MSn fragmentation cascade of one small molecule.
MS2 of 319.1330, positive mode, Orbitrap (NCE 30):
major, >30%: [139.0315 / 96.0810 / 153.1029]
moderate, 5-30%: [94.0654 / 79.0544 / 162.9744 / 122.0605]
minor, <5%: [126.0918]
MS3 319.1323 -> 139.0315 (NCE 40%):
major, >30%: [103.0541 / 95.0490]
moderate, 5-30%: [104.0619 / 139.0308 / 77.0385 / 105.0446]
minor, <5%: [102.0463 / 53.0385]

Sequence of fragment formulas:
C16H20ClN4O+ -(C8H12N4O)-> C8H8Cl+
{"adduct": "[M+H]+", "formula": "C16H19ClN4O", "smiles": "CC(c1ccc(Cl)cc1)N(C)C(=O)C1CCc2n[nH]nc2C1"}
